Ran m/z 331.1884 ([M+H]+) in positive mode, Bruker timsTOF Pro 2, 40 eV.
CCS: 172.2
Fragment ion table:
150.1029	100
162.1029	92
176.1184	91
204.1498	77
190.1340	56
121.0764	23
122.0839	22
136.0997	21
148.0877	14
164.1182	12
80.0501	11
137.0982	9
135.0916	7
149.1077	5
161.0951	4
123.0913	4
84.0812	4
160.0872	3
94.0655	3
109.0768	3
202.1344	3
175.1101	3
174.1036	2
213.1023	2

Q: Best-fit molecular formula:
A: C16H22N6O2
Q: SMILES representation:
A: O=C(OC)c1cn(C2CCCN(c3nc(C)nc(C)c3C)C2)nn1
